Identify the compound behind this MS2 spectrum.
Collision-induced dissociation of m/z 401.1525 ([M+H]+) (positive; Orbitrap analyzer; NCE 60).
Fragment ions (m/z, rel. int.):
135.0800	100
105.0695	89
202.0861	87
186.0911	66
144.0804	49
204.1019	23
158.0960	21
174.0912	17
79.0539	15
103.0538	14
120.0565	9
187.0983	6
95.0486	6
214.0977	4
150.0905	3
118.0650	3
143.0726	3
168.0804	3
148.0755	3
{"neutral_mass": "400.1457", "fragments": "186.0911 C12H12NO+; 135.0800 C9H11O+; 105.0695 C8H9+", "formula": "C21H24N2O4S", "rdbe": "11", "smiles": "COc1ccccc1CCNS(=O)(=O)c1cc2c3c(c1)CCC(=O)N3CCC2"}
